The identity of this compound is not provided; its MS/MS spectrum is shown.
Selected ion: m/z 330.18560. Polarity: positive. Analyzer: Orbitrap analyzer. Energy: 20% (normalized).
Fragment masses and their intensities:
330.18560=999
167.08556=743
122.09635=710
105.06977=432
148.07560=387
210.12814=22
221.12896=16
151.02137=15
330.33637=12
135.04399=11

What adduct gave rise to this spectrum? [M+H]+. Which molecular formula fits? C23H23NO. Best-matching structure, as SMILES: O=C(CC(c1ccccc1)c1ccccc1)NCCc1ccccc1.
